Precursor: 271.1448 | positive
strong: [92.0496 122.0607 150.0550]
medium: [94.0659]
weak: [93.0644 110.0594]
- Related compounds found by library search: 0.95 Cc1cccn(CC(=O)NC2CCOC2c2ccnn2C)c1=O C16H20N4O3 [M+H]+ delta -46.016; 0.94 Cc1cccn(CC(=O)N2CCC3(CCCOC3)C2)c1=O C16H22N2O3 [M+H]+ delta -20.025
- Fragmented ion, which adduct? [M+H]+
- Candidate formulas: C16H18N2O2 (+2.6 ppm), C15H23ClO2 (-4.2 ppm), C8H23ClN6S (-6.7 ppm), C12H24ClFO3 (-8.4 ppm); 19 CHNOPSFCl formulas within 10 ppm
- Candidate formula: C16H18N2O2
- Annotate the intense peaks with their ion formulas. 150.0550 C8H8NO2+; 122.0607 C7H8NO+; 110.0594 C6H8NO+; 94.0659 C6H8N+; 92.0496 C6H6N+
- The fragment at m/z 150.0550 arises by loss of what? C8H11N
- Groups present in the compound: amide, benzene ring, pyridine
- Assigned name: N-ethyl-2-(3-methyl-2-oxo-1,2-dihydropyridin-1-yl)-N-phenylacetamide
- Write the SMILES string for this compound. CCN(C(=O)Cn1cccc(C)c1=O)c1ccccc1
- Which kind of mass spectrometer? Bruker timsTOF Pro 2
- Energy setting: 40 eV
- CCS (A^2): 157.1
